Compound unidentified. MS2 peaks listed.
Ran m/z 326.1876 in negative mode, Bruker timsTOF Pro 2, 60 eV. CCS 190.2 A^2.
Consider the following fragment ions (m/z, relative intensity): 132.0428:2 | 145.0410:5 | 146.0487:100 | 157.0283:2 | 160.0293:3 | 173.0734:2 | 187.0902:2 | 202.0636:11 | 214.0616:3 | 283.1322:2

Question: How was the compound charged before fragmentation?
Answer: [M-H]-
Question: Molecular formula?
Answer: C19H25N3O2
Question: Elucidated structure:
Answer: Cn1c(=O)[nH]c2ccc(C(=O)N(CC3CCCCC3)C3CC3)cc21
